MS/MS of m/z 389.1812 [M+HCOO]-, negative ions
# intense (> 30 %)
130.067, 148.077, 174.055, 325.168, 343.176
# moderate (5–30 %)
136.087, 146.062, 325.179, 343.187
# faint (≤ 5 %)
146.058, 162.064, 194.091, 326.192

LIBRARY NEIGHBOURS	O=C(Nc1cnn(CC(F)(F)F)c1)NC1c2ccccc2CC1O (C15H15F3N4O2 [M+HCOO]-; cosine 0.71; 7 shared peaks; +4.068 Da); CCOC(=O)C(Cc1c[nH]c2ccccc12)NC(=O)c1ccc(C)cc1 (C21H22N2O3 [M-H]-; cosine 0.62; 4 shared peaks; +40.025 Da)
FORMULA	C18H24N4O3
FRAGMENTS	343.176 C18H23N4O3-, 325.168 C18H21N4O2-, 174.055 C10H8NO2-, 148.077 C9H10NO-, 130.067 C9H8N-
NEUTRAL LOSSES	CH2O2 (formic acid from the adduct) to 343.176
NAME	1-[(1S,2R)-2-hydroxy-2,3-dihydro-1H-inden-1-yl]-3-[1-(2-methoxyethyl)-3,5-dimethyl-1H-pyrazol-4-yl]urea
SMILES	COCCn1nc(C)c(NC(=O)NC2c3ccccc3CC2O)c1C
INSTRUMENT	Bruker timsTOF Pro 2
COLLISION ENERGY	stepped 20/40/60 eV
CCS	200.0
